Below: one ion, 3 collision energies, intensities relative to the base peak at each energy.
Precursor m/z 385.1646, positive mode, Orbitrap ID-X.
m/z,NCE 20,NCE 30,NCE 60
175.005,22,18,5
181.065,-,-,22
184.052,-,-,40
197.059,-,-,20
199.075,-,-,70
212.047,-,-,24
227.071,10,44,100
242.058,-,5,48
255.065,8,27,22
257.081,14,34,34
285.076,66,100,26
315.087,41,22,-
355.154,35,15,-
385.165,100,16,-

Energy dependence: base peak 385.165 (C22H25O6+) at low CE -> 227.071 (C14H11O3+) at high CE.
{"adduct": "[M+H]+", "fragments": "355.154 C21H23O5+; 315.087 C17H15O6+; 285.076 C16H13O5+; 257.081 C15H13O4+; 255.065 C15H11O4+; 242.058 C14H10O4+; 227.071 C14H11O3+; 199.075 C13H11O2+", "formula": "C22H24O6", "smiles": "COc1c2c(cc3c1-c1c(cc4c(c1OC)OCO4)CC(C)C(C)C3)OCO2", "name": "Schizandrin C"}
